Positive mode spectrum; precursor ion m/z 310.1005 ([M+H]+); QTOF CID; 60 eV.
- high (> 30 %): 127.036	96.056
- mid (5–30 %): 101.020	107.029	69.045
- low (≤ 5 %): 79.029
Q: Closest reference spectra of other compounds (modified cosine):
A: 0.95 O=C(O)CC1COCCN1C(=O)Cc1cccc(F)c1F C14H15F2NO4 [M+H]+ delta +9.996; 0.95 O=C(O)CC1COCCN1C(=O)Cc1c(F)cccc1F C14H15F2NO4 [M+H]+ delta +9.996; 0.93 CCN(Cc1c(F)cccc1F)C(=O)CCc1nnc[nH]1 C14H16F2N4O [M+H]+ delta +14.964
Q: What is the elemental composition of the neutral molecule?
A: C14H13F2N3O3
Q: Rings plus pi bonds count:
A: 9
Q: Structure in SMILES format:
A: COC(=O)Cn1ccc(NC(=O)Cc2ccc(F)cc2F)n1
